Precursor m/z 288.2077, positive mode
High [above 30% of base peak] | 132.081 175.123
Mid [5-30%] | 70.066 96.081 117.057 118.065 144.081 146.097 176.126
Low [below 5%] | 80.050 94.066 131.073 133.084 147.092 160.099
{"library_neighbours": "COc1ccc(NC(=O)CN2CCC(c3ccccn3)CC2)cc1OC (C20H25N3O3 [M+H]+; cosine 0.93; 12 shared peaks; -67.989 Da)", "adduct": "[M+H]+", "formula": "C17H25N3O", "fragments": "175.123 C11H15N2+, 146.097 C10H12N+, 132.081 C9H10N+", "rdbe": "7", "groups": "amide, tertiary amine, pyridine, piperidine", "smiles": "O=C(CN1CCC(c2ccccn2)CC1)N1CCCCC1", "instrument": "Bruker timsTOF Pro 2", "collision_energy": "40 eV", "ccs": "170.5"}
